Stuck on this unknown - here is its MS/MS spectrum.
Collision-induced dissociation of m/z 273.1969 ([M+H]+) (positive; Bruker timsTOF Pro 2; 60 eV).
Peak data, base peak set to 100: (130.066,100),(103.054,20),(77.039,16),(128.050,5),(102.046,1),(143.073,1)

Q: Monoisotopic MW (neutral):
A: 272.1889
Q: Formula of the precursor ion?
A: C17H25N2O+
Q: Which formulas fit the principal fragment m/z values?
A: 130.066 C9H8N+, 128.050 C9H6N+, 77.039 C6H5+
Q: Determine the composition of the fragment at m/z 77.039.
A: C6H5+
Q: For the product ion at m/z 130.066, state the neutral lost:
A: C8H17NO
Q: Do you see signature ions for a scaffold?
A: 130.066 = indolylmethyl (quinolinium), 77.039 = phenyl
Q: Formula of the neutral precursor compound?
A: C17H24N2O
Q: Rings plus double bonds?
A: 7
Q: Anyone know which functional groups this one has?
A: secondary amine; benzene ring; indole
Q: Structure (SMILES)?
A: CC(CCc1c[nH]c2ccccc12)NC1CCCOC1
